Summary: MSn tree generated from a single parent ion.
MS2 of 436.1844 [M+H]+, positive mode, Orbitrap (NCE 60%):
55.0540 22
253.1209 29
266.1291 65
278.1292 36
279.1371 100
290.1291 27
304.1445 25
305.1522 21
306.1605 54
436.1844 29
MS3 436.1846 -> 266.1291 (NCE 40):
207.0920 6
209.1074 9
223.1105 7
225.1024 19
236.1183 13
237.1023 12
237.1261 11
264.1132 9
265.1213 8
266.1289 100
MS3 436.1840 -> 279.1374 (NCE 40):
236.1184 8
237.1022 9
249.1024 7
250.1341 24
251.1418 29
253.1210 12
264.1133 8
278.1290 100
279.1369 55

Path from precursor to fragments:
C22H25F3N3O3+ -(C6H9F3O2)-> C16H16N3O+
Which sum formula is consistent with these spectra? C22H24F3N3O3. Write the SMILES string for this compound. Cc1cc(-c2ccc3nc(C4CCOCC4)n(CCOC(F)(F)F)c3c2)cn(C)c1=O.
